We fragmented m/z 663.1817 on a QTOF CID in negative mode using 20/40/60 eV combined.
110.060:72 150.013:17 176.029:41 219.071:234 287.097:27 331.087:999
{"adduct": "[2M-H]-", "neutral_mass": "332.0943", "formula": "C15H16N4O3S", "precursor_ion": "C30H31N8O6S2-", "fragments": "331.087 C15H15N4O3S-; 219.071 C10H11N4S-; 176.029 C8H6N3S-; 110.060 C6H8NO-", "rdbe": "10", "smiles": "O=C(O)C1CC1C(=O)N1CCN(c2ncnc3sccc23)CC1"}
